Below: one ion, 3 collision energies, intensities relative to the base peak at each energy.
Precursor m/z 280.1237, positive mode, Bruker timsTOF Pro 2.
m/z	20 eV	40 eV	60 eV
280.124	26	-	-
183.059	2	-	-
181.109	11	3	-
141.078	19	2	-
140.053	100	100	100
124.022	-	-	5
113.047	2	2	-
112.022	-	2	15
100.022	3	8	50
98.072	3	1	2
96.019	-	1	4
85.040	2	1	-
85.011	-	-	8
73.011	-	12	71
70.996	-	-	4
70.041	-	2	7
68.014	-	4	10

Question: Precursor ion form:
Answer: [M+H]+
Question: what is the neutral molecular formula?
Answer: C12H17N5OS
Question: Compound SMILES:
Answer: n1ncc(C(=O)NC(C)(C)c2ncc(C)s2)n1CC
Question: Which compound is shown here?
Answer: 1-ethyl-N-[2-(5-methyl-1,3-thiazol-2-yl)propan-2-yl]-1H-1,2,3-triazole-5-carboxamide
